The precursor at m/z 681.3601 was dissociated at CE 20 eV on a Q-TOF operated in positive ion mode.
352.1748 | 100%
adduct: [2M+Na]+
formula: C17H23N5O2
fragments: 352.1748 C17H23N5NaO2+
